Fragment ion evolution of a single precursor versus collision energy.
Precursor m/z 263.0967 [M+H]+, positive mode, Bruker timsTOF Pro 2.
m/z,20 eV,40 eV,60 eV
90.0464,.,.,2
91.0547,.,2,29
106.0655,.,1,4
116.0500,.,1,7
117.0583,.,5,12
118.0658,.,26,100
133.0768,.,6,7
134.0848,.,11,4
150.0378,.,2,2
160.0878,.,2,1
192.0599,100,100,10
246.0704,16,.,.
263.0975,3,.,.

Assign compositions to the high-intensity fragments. 246.0704 C12H12N3OS+; 192.0599 C9H10N3S+; 91.0547 C7H7+. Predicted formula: C12H14N4OS. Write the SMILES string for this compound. Cc1ccc(-c2nnc(SCCC(N)=O)[nH]2)cc1.
